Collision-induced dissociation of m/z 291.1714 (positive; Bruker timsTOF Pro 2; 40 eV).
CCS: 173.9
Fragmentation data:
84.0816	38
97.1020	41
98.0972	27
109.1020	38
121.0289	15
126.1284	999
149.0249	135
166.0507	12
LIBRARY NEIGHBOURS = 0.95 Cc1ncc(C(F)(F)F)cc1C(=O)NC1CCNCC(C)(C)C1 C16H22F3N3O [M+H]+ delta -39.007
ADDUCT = [M+H]+
FORMULA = C16H22N2O3
PRECURSOR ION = C16H23N2O3+
GROUPS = carboxylic acid, amide, secondary amine, benzene ring
SMILES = CC1(C)CNCCC(NC(=O)c2ccc(C(=O)O)cc2)C1
